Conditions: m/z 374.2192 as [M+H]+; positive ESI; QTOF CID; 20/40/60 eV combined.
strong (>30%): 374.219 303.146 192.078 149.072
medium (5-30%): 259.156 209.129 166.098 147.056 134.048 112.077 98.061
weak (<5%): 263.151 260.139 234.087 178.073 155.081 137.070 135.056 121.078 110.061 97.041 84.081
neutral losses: C4H9N (pyrrolidine) to 303.146
formula: C19H27N5O3
smiles: O=C(N1CCCC1)N1CCC(C(=O)N2CCCC2c2ccc(O)nn2)CC1
name: 6-{1-[1-(pyrrolidine-1-carbonyl)piperidine-4-carbonyl]pyrrolidin-2-yl}pyridazin-3-ol
